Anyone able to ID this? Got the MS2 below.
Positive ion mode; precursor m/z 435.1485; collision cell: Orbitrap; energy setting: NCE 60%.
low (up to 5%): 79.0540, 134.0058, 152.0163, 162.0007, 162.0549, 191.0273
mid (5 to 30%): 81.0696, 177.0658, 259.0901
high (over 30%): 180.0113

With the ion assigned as [M+H]+, the free molecule has mass 435.1485 - 1.0073 = 434.1412.
Of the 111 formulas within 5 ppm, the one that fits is C23H22N4O3S (-0.1 ppm, RDBE 15).
Which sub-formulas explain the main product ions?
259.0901 C14H15N2OS+, loss of C9H8N2O2
191.0273 C9H7N2OS+, loss of C14H16N2O2
177.0658 C9H9N2O2+, loss of C14H14N2OS
162.0007 C8H4NOS+, loss of C15H19N3O2
81.0696 C6H9+, loss of C17H14N4O3S
Which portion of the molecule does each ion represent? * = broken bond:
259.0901 *CC1CCN(C(=O)c2nc3ccccc3s2)CC1
177.0658 *n1cnc2cc(OC)ccc2c1=O
162.0007 *C(=O)c1nc2ccccc2s1
Final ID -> O=C(c1nc2ccccc2s1)N1CCC(Cn2cnc3cc(OC)ccc3c2=O)CC1 | C23H22N4O3S
